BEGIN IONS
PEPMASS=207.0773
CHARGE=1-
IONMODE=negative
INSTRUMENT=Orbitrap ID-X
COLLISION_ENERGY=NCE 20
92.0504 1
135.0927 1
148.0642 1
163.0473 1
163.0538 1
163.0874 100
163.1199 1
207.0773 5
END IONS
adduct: [M-H]-
formula: C10H12N2O3
fragments: 163.0874 C9H11N2O-
smiles: Cc1nc(C(=O)N(C)C)ccc1C(=O)O
